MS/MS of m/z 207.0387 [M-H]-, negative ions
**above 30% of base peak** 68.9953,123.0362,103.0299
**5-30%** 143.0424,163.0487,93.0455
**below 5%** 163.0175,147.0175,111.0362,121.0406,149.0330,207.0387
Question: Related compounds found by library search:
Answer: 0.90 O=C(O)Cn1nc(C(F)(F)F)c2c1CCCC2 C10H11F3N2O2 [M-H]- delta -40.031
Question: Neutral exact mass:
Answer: 208.0460
Question: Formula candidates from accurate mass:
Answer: C7H7F3N2O2 (+0.1 ppm), C12H10ClF (+2.3 ppm), C8H11F2O2P (-2.4 ppm), C9H11ClF2O (-3.2 ppm); 5 CHNOPSFCl formulas within 5 ppm
Question: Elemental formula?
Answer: C7H7F3N2O2
Question: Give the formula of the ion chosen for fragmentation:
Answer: C7H6F3N2O2-
Question: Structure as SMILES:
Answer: Cc1cn(CC(=O)O)nc1C(F)(F)F
Question: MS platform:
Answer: Orbitrap ID-X
Question: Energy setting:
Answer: NCE 30%
